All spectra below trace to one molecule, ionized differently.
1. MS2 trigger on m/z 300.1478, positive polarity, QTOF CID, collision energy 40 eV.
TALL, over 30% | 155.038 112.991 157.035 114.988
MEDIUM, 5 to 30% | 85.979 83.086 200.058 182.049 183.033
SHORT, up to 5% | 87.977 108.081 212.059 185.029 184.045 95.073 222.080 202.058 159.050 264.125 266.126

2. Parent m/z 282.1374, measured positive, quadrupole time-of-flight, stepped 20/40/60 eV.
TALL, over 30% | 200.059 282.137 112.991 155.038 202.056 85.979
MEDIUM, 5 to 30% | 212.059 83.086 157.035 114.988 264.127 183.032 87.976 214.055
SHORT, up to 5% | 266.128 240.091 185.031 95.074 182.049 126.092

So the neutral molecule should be 299.1405 from 300.1478 as [M+H]+, 299.1407 from 282.1374 as [M+H-H2O]+.
Question: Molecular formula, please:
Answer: C14H22ClN3O2
Question: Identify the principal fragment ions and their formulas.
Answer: from the [M+H-H2O]+ precursor, 212.059 C9H11ClN3O+; 200.059 C8H11ClN3O+; 155.038 C7H8ClN2+; 112.991 C4H2ClN2+; 83.086 C6H11+
Question: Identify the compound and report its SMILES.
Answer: CC(C)CC(O)CNC(=O)c1nc(C(C)C)ncc1Cl
